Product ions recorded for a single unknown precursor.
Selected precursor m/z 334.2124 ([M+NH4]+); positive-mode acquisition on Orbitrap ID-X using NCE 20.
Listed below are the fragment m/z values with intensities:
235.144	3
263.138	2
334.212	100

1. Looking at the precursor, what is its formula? C18H28N3O3+
2. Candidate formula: C18H24N2O3
3. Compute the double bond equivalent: 8
4. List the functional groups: lactam; methoxy; tertiary amine; benzene ring
5. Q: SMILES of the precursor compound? C1CC1N1CCC(N2CCc3cc(OC)c(OC)cc3C2)C1=O
6. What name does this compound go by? 1-cyclopropyl-3-(6,7-dimethoxy-1,2,3,4-tetrahydroisoquinolin-2-yl)pyrrolidin-2-one
